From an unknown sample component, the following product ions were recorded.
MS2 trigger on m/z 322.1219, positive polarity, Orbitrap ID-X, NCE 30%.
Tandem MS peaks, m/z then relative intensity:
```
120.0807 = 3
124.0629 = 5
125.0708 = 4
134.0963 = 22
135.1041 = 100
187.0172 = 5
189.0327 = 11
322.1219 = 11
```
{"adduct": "[M+H]+", "precursor_ion": "C15H20N3O3S+", "formula": "C15H19N3O3S", "groups": "aniline nitrogen; sulfonamide; benzene ring; pyrazole", "smiles": "Cc1cccc(N(C)S(=O)(=O)c2cnn3c2OCCC3)c1C"}
